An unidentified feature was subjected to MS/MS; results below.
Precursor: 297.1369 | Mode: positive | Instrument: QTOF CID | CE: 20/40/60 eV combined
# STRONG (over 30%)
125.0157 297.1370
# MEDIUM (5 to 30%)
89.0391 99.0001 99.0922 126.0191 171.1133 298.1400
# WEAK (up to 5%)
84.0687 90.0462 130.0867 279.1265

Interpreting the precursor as [M+H]+ gives M = 297.1369 - 1.0073, i.e. 296.1296 Da.
Within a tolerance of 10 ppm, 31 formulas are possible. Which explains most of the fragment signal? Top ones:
C10H18F2N4O4 0.0 ppm, 84%
C15H21ClN2O2 +1.6 ppm, 92%
C14H21N2O3P +2.2 ppm, 88%
C13H17FN4O3 +3.9 ppm, 26%
Of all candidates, C15H21ClN2O2 explains the product ions best (+1.6 ppm, RDBE 6).
Annotated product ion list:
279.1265 C15H20ClN2O+, loss of water (H2O)
171.1133 C8H15N2O2+, loss of C7H7Cl
130.0867 C6H12NO2+, loss of C9H10ClN
125.0157 C7H6Cl+, loss of C8H16N2O2; chlorobenzyl
99.0922 C5H11N2+, loss of C10H11ClO2
89.0391 C7H5+, loss of C8H17ClN2O2
84.0687 C4H8N2+, loss of C11H14ClO2
Output: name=4-{4-[(4-chlorophenyl)methyl]piperazin-1-yl}butanoic acid; formula=C15H21ClN2O2; smiles=O=C(O)CCCN1CCN(Cc2ccc(Cl)cc2)CC1
